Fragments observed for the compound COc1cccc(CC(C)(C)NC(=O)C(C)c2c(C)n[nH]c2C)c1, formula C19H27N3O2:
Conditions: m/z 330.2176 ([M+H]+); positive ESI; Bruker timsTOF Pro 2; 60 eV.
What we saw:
# large, 30-100%
123.092 [C7H11N2+]
# medium, 5-30%
82.065 [C5H8N+],91.055 [C7H7+],121.066 [C8H9O+]
# small, 0-5%
77.039 [C6H5+],80.050 [C5H6N+],83.073 [C5H9N+],97.076 [C5H9N2+]
